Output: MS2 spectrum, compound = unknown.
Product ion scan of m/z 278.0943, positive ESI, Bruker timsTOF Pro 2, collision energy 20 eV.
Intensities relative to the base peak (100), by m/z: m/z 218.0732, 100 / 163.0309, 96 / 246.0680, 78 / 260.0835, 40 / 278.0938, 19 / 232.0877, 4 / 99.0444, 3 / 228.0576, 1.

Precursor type [M+H]+; M(neutral) = 278.0943 - 1.0073 = 277.0870 Da.
Mass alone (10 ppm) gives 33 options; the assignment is C13H12FN3O3, error +2.7 ppm, RDBE 9.
Assign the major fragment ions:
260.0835 C13H11FN3O2+, loss of water (H2O)
246.0680 C12H9FN3O2+, loss of methanol (CH4O)
232.0877 C12H11FN3O+, loss of formic acid (or H2O + CO) (CH2O2)
218.0732 C11H9FN3O+, loss of C2H4O2
163.0309 C8H4FN2O+, loss of C5H9NO2
99.0444 C5H7O2+, loss of C8H6FN3O
Which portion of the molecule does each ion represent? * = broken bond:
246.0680 *C(=O)C1(NC(=O)c2cc(F)cc3[nH]cnc23)CC1
218.0732 *C1(NC(=O)c2cc(F)cc3[nH]cnc23)CC1
163.0309 *C(=O)c1cc(F)cc2[nH]cnc12
99.0444 *C1(C(=O)OC)CC1
The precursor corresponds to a C13H12FN3O3 species with structure COC(=O)C1(NC(=O)c2cc(F)cc3[nH]cnc23)CC1.
